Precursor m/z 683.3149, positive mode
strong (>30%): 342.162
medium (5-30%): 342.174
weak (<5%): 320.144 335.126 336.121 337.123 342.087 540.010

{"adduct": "[2M+H]+", "formula": "C19H20FN3O2", "precursor_ion": "C38H41F2N6O4+", "instrument": "Bruker timsTOF Pro 2", "collision_energy": "20 eV", "ccs": "260.0"}
